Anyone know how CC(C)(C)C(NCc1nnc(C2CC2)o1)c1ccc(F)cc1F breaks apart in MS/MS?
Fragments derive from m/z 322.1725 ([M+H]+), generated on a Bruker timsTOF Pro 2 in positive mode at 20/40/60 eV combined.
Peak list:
intense (above 30% of base peak) | 127.036 / 141.052 / 140.083
moderate (5-30%) | 111.056 / 183.099 / 101.039 / 121.046
faint (below 5%) | 212.125 / 101.020
Collision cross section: 178.2
